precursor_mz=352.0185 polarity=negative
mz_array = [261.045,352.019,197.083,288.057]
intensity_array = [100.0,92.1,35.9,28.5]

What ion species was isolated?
[M-H]-
Provide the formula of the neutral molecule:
C12H11N5O4S2
Resolved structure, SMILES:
NS(=O)(=O)c1ccc(S(=O)(=O)Nc2ccc3nncn3c2)cc1
Instrument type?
Bruker timsTOF Pro 2
Collision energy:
20 eV
Collision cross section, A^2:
176.9
